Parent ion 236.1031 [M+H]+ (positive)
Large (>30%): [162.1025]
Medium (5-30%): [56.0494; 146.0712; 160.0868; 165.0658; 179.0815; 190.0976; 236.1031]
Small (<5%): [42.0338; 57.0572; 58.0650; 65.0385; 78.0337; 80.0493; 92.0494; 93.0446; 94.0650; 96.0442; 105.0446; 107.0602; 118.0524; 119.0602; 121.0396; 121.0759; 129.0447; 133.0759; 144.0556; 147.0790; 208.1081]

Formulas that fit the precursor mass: C11H13N3O3 (+0.6 ppm), C9H15F2N3S (+1.5 ppm), C6H14ClN7O (+4.2 ppm), C8H14FN3O4 (-4.3 ppm)
What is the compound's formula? C11H13N3O3
In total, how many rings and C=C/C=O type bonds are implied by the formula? 7
Annotated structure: CN1CCN(c2cccc(C(=O)O)n2)CC1=O
Proposed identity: 6-(4-methyl-3-oxopiperazin-1-yl)pyridine-2-carboxylic acid
Which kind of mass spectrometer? Orbitrap ID-X, MSn scans merged into one pseudo-MS2
CE: stepped or merged NCE 20/30/40/60
